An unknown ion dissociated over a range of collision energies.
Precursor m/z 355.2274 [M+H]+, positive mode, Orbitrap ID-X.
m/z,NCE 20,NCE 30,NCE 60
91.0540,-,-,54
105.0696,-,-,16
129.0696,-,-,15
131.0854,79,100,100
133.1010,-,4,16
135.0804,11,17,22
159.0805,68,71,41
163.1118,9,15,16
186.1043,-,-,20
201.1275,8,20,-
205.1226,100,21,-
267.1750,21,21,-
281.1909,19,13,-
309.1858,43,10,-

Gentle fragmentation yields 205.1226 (C13H17O2+) as the main ion, while stronger fragmentation makes 131.0854 (C10H11+) the main ion.
Question: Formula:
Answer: C23H30O3
Question: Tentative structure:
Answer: CCOC(=O)C=C(C)C=CC=C(C)C=Cc1c(C)cc(OC)c(C)c1C
Question: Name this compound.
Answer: etretinate
